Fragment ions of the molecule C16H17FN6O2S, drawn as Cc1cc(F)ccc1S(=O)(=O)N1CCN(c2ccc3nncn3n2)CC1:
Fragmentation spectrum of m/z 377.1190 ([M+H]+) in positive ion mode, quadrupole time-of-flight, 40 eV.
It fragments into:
HIGH (above 30% of base peak): [162.078 176.094 203.105 377.120 [C16H18FN6O2S+]]
MID (5-30%): [121.053 121.077 122.074 135.080 148.067 149.072 150.089 174.078 [C8H8N5+] 175.074 175.087]
LOW (below 5%): [84.069 [C4H8N2+] 109.046 [C7H6F+]]
Collision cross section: 183.4
